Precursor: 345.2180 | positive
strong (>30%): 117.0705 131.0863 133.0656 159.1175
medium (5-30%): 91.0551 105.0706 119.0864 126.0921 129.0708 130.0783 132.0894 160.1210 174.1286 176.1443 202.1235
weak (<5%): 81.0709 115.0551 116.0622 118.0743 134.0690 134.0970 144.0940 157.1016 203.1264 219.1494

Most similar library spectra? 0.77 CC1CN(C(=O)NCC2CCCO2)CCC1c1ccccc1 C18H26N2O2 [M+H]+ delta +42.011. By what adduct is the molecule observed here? [M+H]+. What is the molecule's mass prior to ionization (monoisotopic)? 344.2100. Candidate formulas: C20H28N2O3 (+2.1 ppm), C17H32ClF3O (+3.9 ppm), C16H32F3O2P (+4.4 ppm), C17H29F5O (-9.1 ppm); 27 CHNOPSFCl formulas within 10 ppm. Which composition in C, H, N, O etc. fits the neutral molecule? C20H28N2O3. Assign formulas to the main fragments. 202.1235 C13H16NO+; 174.1286 C12H16N+; 159.1175 C12H15+; 131.0863 C10H11+; 117.0705 C9H9+. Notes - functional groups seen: carboxylic acid; urea; benzene ring; pyrrolidine. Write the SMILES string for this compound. c1cc(CC)ccc1C1CCN(C(=O)NC2CCC(C(=O)O)CC2)C1. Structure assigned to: 4-{[3-(4-ethylphenyl)pyrrolidine-1-carbonyl]amino}cyclohexane-1-carboxylic acid. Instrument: Bruker timsTOF Pro 2. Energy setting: 40 eV. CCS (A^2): 193.0.
